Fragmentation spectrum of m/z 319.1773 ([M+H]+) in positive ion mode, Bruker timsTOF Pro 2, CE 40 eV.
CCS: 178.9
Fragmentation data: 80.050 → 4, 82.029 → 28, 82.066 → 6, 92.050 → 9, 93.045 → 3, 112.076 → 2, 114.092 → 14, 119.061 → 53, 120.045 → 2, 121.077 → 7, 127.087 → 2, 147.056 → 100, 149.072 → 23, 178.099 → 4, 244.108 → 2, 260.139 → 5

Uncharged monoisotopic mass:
318.1692
State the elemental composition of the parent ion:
C16H23N4O3+
Key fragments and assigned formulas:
149.072 C8H9N2O+; 147.056 C8H7N2O+; 119.061 C7H7N2+; 114.092 C6H12NO+; 82.029 C4H4NO+
What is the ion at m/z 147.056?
C8H7N2O+
From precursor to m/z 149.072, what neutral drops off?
C8H14N2O2
Determine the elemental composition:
C16H22N4O3
How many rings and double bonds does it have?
8
Which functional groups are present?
amide; methoxy; pyrrolidine; pyrimidine
Give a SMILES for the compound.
CNC(=O)C1(COC)CCCN1C(=O)c1cnc(C2CC2)nc1
